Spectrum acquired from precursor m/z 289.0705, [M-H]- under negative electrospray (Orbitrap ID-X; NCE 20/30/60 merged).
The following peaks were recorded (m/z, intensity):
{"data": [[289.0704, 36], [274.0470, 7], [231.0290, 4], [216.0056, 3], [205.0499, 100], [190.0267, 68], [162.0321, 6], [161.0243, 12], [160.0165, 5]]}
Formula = C15H14O6
Class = Naphthopyrans / Naphthopyranones
Groups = ketone; phenol; alcohol; methoxy; benzene ring
Name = O8-Demethylfonsecin B
Smiles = O(C)c1cc(O)cc2cc3c(c(O)c12)C(=O)CC(C)(O)O3
